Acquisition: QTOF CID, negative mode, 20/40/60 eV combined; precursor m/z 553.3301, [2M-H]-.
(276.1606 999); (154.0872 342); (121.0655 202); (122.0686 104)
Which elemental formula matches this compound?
C16H23NO3
Identify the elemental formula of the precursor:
C32H45N2O6-
Propose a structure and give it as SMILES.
Cc1cccc(C)c1OC1CCN(CCC(=O)O)CC1
